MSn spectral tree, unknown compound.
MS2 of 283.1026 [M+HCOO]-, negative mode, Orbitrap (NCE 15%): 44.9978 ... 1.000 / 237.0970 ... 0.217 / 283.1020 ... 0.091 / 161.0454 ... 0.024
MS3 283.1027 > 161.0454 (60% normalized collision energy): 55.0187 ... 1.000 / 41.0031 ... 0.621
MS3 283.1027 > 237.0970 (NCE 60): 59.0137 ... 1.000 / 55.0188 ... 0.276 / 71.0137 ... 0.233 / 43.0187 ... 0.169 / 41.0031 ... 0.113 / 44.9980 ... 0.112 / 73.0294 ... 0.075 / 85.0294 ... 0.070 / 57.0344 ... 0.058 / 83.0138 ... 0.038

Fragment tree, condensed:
C10H19O9- -(C4H10O4)-> C6H9O5-
C10H19O9- -(CH2O2)-> C9H17O7-
Formula	C9H18O7
Smiles	CC(O)COC1OC(CO)C(O)C(O)C1O
